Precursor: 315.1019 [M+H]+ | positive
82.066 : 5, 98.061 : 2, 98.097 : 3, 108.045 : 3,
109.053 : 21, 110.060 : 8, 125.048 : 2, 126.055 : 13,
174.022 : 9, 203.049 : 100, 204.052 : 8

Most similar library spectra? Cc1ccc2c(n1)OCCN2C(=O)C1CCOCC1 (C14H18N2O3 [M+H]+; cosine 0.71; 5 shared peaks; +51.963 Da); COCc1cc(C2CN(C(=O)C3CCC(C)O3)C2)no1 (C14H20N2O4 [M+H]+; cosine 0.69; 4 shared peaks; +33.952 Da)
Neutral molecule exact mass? 314.0936
Neutral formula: C13H18N2O5S
Which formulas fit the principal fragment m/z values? 203.049 C7H11N2O3S+, 126.055 C6H8NO2+, 109.053 C6H7NO+
What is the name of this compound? 1-(N-methyl-5-methoxypyridine-3-sulfonamido)cyclopentane-1-carboxylic acid
Structure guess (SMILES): COc1cncc(S(=O)(=O)N(C)C2(C(=O)O)CCCC2)c1
MS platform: Bruker timsTOF Pro 2
Which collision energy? 40 eV
CCS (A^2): 167.1
